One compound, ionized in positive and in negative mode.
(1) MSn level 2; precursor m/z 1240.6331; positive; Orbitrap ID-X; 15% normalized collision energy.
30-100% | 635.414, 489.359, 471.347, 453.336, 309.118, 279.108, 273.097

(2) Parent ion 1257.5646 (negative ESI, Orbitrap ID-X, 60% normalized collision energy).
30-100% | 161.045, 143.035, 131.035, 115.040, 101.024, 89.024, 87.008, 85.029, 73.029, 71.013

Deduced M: 1222.5993 from 1240.6331 as [M+NH4]+; 1222.5952 from 1257.5646 as [M+Cl]-.
Formula	C58H94O27
Fragments	from the [M+Cl]- precursor, 131.035 C5H7O4-, 115.040 C5H7O3-, 101.024 C4H5O3-, 85.029 C4H5O2-, 71.013 C3H3O2-
Np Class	Terpenoids; Triterpenoids
Smiles	CC1OC(OC2C(OC(=O)C34CCC(C)(C)CC3C3=CCC5C6(C)CC(O)C(OC7OC(CO)C(O)C(O)C7O)C(C)(CO)C6CCC5(C)C3(C)CC4)OC(CO)C(O)C2O)C(O)C(OC2OCC(O)(CO)C2O)C1OC1OCC(O)C(O)C1O
Name	Polygalasaponin V
